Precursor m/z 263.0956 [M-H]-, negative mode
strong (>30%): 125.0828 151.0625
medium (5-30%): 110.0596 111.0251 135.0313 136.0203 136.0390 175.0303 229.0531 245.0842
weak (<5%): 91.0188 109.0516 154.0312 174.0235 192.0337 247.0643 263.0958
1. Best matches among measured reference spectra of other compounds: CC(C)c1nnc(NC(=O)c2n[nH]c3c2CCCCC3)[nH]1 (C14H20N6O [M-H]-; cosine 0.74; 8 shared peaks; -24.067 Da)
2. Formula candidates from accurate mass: C12H13FN4O2 (+2.4 ppm), C10H18FN2O3P (-3.9 ppm), C12H22ClO2P (-6.5 ppm); 20 CHNOPSFCl formulas within 10 ppm
3. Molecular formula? C12H13FN4O2
4. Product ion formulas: 245.0842 C12H10FN4O-, 151.0625 C6H7N4O-, 125.0828 C5H9N4-
5. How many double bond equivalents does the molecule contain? 8
6. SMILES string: CC(C)c1nnc(NC(=O)c2cc(F)ccc2O)[nH]1
7. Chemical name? 5-fluoro-2-hydroxy-N-[5-(propan-2-yl)-4H-1,2,4-triazol-3-yl]benzamide
8. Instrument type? Bruker timsTOF Pro 2
9. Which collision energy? 40 eV
10. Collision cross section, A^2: 158.6
